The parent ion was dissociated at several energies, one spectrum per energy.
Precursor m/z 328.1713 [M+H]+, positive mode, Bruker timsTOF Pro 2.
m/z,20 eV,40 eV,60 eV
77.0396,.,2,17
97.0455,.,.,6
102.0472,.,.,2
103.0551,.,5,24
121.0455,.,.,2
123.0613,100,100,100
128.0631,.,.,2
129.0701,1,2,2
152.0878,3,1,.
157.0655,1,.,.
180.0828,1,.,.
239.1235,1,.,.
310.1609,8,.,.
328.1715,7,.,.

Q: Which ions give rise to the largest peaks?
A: 123.0613 C8H8F+
Q: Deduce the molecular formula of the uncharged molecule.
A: C20H22FNO2
Q: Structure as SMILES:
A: Cc1ccc(F)c(CN(C)C(=O)C2(O)CCc3ccccc3C2)c1
